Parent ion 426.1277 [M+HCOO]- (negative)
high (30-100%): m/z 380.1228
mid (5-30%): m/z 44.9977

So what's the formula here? C18H18F3N3O3
Formula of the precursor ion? C19H19F3N3O5-
Proposed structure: O=C(NCc1ccc(OC(F)(F)F)cc1)c1cncc(N2CCOCC2)c1
Instrument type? Orbitrap ID-X
Which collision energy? NCE 15%
